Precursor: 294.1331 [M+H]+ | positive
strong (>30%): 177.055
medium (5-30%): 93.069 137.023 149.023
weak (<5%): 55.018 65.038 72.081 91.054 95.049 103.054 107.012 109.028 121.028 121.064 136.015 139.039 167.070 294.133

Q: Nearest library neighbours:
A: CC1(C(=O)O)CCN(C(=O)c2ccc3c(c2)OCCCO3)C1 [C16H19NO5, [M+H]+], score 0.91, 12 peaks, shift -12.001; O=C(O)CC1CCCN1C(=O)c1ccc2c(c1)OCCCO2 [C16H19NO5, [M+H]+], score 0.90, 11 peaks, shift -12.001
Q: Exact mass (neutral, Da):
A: 293.1263
Q: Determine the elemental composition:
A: C15H19NO5
Q: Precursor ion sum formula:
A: C15H20NO5+
Q: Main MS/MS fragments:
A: 177.055 C10H9O3+, 149.023 C8H5O3+, 137.023 C7H5O3+
Q: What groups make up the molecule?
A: carboxylic acid; amide; benzene ring
Q: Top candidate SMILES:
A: CC(C)C(NC(=O)c1ccc2c(c1)OCCCO2)C(=O)O
Q: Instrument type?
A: Orbitrap ID-X
Q: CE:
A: merged NCE 15/20/60
